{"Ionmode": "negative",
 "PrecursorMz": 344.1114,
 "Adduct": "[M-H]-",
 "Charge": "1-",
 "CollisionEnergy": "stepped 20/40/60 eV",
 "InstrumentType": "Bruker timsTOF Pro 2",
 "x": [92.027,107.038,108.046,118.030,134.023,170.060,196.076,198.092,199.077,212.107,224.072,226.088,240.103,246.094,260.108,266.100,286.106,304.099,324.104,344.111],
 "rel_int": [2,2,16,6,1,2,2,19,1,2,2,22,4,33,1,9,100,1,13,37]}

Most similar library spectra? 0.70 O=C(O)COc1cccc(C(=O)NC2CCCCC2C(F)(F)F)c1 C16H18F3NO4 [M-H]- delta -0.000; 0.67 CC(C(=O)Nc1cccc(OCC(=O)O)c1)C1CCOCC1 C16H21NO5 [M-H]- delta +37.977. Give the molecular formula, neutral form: C16H18F3NO4. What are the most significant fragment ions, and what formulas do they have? 324.104 C16H16F2NO4-, 286.106 C14H15F3NO2-, 266.100 C14H14F2NO2-, 246.094 C14H13FNO2-, 226.088 C14H12NO2-, 198.092 C13H12NO-, 118.030 C7H4NO-, 108.046 C6H6NO-. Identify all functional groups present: carboxylic acid, amide, benzene ring, trifluoromethyl. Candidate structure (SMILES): C1CCC(C(F)(F)F)C(C(=O)Nc2cccc(OCC(=O)O)c2)C1.
